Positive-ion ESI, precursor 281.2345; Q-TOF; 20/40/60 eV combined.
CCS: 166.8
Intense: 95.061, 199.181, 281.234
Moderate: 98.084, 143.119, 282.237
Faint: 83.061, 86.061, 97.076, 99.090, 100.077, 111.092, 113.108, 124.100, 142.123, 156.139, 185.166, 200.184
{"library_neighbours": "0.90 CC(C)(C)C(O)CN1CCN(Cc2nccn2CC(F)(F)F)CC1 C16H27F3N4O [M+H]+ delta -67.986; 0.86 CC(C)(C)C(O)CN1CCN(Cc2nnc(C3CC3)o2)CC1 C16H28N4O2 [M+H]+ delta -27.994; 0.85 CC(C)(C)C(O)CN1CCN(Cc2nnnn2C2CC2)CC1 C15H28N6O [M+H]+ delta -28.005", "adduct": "[M+H]+", "candidate_formulas": "C12H29FN4O2 (-0.8 ppm), C15H28N4O (+3.3 ppm), C8H25FN10 (+8.8 ppm)", "formula": "C15H28N4O", "smiles": "Cn1ccnc1CN1CCN(CC(O)C(C)(C)C)CC1"}
